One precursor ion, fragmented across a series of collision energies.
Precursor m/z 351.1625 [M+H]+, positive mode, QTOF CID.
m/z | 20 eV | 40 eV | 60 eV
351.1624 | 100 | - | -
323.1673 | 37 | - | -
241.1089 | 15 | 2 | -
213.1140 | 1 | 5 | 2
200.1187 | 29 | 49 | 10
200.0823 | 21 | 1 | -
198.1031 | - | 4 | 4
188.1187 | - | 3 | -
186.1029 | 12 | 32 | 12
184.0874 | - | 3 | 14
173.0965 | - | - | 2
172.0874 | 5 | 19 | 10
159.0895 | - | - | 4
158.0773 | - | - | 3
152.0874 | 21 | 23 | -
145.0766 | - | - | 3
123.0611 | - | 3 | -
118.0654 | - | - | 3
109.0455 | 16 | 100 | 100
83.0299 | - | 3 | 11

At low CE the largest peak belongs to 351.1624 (C20H20FN4O+); by high CE, 109.0455 (C7H6F+) is largest.
1. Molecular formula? C20H19FN4O
2. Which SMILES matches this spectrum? N#Cc1cc2c(nc1N1CCN(Cc3cccc(F)c3)C(=O)C1)CCC2
